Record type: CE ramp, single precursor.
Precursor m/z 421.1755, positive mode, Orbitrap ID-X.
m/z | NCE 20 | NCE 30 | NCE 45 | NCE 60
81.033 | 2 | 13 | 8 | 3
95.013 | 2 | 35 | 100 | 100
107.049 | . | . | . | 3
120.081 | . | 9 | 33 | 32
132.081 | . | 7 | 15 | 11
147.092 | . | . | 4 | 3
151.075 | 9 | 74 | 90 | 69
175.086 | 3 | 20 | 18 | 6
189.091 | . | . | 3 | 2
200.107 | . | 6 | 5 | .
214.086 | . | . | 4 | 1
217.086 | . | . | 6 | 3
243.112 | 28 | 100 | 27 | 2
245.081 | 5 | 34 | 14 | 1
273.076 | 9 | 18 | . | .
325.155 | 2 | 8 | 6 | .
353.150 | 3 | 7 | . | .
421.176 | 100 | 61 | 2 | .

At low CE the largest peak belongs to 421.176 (C24H25N2O5+); by high CE, 95.013 (C5H3O2+) is largest.
1. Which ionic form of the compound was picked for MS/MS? [M+H]+
2. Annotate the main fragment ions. 243.112 C14H15N2O2+; 175.086 C10H11N2O+; 151.075 C9H11O2+; 132.081 C9H10N+; 120.081 C8H10N+; 95.013 C5H3O2+
3. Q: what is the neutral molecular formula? C24H24N2O5
4. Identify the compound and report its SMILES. COc1ccc(CC(=O)Nc2ccc3c(c2)CN(C(=O)c2ccco2)CC3)cc1OC
